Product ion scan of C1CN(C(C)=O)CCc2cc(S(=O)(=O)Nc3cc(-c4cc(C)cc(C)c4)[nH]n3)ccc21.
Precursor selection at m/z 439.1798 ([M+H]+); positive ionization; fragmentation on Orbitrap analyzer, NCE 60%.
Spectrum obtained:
130.0651   5% C9H8N+
131.0730   2% C9H9N+
144.0808   10% C10H10N+
145.0887   3% C10H11N+
146.0965   3% C10H12N+
158.0965   3% C11H12N+
162.0915   6% C10H12NO+
172.0871   3% C10H10N3+
186.1027   5% C11H12N3+
187.1105   100%
